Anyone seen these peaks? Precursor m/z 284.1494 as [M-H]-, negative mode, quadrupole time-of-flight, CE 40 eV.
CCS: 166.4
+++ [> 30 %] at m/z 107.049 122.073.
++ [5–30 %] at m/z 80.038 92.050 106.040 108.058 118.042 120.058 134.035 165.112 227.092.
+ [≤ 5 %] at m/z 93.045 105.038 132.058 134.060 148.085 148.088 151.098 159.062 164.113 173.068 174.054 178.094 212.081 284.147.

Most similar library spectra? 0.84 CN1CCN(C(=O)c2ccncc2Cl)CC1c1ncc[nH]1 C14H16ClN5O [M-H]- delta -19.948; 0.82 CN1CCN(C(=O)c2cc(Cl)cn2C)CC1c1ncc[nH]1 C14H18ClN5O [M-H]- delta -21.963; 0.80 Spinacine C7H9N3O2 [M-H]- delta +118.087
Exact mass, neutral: 285.1590
Which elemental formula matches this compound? C15H19N5O
Putative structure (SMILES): Cc1ccc(C(=O)N2CCN(C)C(c3ncc[nH]3)C2)cn1
